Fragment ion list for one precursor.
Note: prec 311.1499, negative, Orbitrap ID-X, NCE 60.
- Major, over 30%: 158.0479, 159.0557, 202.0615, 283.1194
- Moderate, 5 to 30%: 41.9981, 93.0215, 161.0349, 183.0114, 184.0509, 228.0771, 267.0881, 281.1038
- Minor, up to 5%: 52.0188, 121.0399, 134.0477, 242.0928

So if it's [M-H]-, the molecule itself is 311.1499 + 1.0073 = 312.1572 Da.
Got 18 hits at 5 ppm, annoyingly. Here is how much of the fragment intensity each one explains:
C10H17FN10O +0.3 ppm, 52%
C12H21ClN8 -1.9 ppm, 88%
C9H24N6O4S -2.6 ppm, 41%
C17H20N4O2 -4.6 ppm, 93%
C8H22FN8O2P -5.0 ppm, 90%
Fragments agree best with C17H20N4O2, which has 10 rings plus double bonds and a -4.6 ppm error.
Fragment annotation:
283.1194 C15H15N4O2-, loss of ethylene (C2H4)
281.1038 C15H13N4O2-, loss of C2H6
267.0881 C14H11N4O2-, loss of C3H8
202.0615 C10H8N3O2-, loss of C7H11N
184.0509 C10H6N3O-, loss of C7H13NO
159.0557 C9H7N2O-, loss of C8H12N2O
158.0479 C9H6N2O-, loss of C8H13N2O
Substructures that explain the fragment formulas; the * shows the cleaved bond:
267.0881 *C1(*)NCCC1NC(=O)c1ccc2c(=O)[nH]c(C)nc2c1
202.0615 *NC(=O)c1ccc2c(=O)[nH]c(C)nc2c1
159.0557 *c1ccc2c(=O)[nH]c(C)nc2c1
158.0479 *c1ccc2c(=O)[nH]c(C)nc2c1
With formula C17H20N4O2, the structure that explains the spectrum is Cc1nc2cc(C(=O)NC3CCNC34CCC4)ccc2c(=O)[nH]1.
